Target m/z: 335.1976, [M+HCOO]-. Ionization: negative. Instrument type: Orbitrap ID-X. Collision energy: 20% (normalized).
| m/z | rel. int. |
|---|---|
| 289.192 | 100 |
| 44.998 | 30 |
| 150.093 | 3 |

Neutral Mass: 290.1994
Formula: C17H26N2O2
Smiles: c1(O)cccc(C(C)N(C)C(=O)NC2CCCCCC2)c1
